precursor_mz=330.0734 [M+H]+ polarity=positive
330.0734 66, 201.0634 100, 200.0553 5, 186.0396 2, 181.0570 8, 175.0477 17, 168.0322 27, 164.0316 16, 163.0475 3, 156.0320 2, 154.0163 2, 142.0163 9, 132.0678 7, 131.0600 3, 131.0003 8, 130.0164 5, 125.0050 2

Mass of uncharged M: 329.0655. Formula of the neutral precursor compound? C13H11ClF3N5. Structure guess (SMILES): FC(F)(F)c1ccnc(N2CC(Nc3ncc(Cl)cn3)C2)c1. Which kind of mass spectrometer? Orbitrap ID-X. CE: NCE 20/30/60 merged.
